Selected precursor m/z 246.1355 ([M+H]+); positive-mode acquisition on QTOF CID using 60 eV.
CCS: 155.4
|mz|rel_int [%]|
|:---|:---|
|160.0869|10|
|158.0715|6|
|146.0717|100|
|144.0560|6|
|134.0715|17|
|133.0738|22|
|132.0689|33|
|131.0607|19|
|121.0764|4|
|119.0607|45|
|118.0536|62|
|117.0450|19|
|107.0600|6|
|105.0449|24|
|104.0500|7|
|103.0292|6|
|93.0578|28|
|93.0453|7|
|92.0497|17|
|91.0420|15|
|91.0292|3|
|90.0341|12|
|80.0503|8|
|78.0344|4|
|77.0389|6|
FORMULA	C12H15N5O
PRECURSOR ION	C12H16N5O+
FRAGMENTS	146.0717 C8H8N3+; 132.0689 C8H8N2+; 131.0607 C8H7N2+; 119.0607 C7H7N2+; 118.0536 C7H6N2+; 117.0450 C7H5N2+; 105.0449 C6H5N2+; 93.0578 C6H7N+
GROUPS	amide, secondary amine, nitrile, pyridine, piperazine
SMILES	Cc1cc(N2CCNC(C(N)=O)C2)c(C#N)cn1
NAME	4-(5-cyano-2-methylpyridin-4-yl)piperazine-2-carboxamide
